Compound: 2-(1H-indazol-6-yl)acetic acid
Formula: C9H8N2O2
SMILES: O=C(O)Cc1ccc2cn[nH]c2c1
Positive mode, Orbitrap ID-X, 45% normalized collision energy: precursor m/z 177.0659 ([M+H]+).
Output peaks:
[131.0608, 1.00] [132.0686, 0.10] [95.0493, 0.05] [103.0544, 0.04] [104.0497, 0.04]
